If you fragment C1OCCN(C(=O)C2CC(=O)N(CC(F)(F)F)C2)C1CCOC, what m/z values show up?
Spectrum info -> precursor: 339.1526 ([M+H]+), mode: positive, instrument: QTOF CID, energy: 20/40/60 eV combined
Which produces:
<pre>
  (86.060 : 38) <C4H8NO+>
  (110.021 : 7) <C3H3F3N+>
  (112.037 : 6) <C3H5F3N+>
  (138.053 : 6) <C5H7F3N+>
  (140.071 : 5)
  (146.042 : 7) <C6H6F2NO+>
  (166.048 : 22) <C6H7F3NO+>
  (168.066 : 5) <C8H10NO3+>
  (168.103 : 6)
  (279.095 : 9) <C11H14F3N2O3+>
  (307.127 : 100) <C13H18F3N2O3+>
  (339.152 : 7) <C14H22F3N2O4+>
</pre>
CCS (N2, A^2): 168.5
